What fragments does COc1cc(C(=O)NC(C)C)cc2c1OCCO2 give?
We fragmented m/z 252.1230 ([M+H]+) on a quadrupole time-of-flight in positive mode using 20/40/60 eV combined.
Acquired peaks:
(167.0708 : 100)
(252.1234 : 63)
(193.0504 : 24)
(152.0474 : 15)
(95.0493 : 15)
(136.0523 : 13)
(107.0495 : 11)
